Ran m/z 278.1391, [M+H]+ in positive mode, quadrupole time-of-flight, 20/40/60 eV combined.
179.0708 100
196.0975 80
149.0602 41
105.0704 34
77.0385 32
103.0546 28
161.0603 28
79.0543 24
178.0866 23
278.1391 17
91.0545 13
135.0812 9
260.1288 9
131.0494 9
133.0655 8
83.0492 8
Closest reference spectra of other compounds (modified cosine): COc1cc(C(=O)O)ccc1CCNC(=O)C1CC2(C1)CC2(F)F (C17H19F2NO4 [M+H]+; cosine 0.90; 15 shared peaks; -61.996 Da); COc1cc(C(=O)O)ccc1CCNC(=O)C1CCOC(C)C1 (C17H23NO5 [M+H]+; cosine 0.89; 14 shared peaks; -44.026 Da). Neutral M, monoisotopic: 277.1314. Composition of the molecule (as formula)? C15H19NO4. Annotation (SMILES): c1(CCNC(=O)C2CCC2)ccc(C(=O)O)cc1OC. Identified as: 4-[2-(cyclobutylformamido)ethyl]-3-methoxybenzoic acid.
